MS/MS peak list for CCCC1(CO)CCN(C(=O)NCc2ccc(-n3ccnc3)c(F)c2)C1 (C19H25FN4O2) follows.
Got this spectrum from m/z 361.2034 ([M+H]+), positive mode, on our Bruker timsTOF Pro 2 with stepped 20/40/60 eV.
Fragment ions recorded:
218.073;1.000[C11H9FN3O+] 361.204;0.556[C19H26FN4O2+] 176.075;0.255[C10H9FN2+] 148.056;0.055
